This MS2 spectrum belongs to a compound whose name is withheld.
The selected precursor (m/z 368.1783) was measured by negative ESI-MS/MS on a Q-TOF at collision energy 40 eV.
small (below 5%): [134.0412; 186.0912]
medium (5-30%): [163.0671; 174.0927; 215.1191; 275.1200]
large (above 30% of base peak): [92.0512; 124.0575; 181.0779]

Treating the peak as [M-H]- leaves a neutral of 368.1783 + 1.0073 = 369.1856 Da.
Of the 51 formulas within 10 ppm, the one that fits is C21H24FN3O2 (+0.9 ppm, RDBE 11).
Candidate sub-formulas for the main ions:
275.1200 C15H16FN2O2-, loss of C6H7N
215.1191 C13H15N2O-, loss of C8H8FNO
181.0779 C9H10FN2O-, loss of C12H13NO
174.0927 C11H12NO-, loss of C10H11FN2O
163.0671 C9H8FN2-, loss of C12H15NO2
124.0575 C7H7FN-, loss of C14H16N2O2
This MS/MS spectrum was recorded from Cc1ccc(F)cc1NC(=O)CN1CCC(C(=O)Nc2ccccc2)CC1, which has the formula C21H24FN3O2.
